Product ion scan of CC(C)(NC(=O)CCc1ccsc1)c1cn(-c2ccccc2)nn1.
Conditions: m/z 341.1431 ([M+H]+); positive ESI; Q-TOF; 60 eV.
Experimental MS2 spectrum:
77.0391 | 100 C6H5+; 91.0548 | 7; 104.0500 | 45; 115.0548 | 18; 116.0606 | 10; 117.0578 | 9; 130.0653 | 5; 142.0658 | 9; 143.0734 | 61; 156.0810 | 8;
157.0888 | 12; 158.0962 | 9
CCS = 180.2
